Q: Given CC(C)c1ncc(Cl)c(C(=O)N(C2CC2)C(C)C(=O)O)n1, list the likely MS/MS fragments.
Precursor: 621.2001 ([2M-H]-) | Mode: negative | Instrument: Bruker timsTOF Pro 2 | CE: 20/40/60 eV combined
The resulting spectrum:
Ion m/z,rel. int.
82.0653,33
155.0385,95
159.0934,23
310.0962,1000
